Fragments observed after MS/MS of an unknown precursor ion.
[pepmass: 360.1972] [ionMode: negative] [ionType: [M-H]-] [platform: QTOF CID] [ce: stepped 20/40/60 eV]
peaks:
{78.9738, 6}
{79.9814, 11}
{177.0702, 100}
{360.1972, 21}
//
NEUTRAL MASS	361.2035
PRECURSOR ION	C16H30N3O4S-
FRAGMENTS	177.0702 C6H13N2O2S-; 79.9814 H2NO2S-; 78.9738 HNO2S-
FORMULA	C16H31N3O4S
RDBE	3
GROUPS	sulfonamide, urea, piperidine
SMILES	NS(=O)(=O)CC1CCN(C(=O)NCCOC2CCCCCC2)CC1
